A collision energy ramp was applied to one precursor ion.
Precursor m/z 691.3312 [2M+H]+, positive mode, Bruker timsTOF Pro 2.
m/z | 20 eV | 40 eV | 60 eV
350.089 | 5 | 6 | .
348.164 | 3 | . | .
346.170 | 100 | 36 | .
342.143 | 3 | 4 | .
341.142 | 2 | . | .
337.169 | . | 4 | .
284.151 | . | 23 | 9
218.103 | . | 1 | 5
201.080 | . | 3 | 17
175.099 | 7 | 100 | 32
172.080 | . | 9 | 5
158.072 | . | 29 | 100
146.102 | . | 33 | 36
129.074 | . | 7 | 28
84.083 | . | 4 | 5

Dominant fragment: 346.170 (C17H24N5OS+) at low energy, 158.072 (C9H8N3+) at high energy.
FRAGMENTS: 346.170 C17H24N5OS+; 284.151 C15H18N5O+; 175.099 C9H11N4+; 158.072 C9H8N3+; 146.102 C7H16NS+; 129.074 C7H13S+
FORMULA: C17H23N5OS
SMILES: c1ncn(-c2cccc(CNC(=O)NC3CCC(SCC)C3)c2)n1
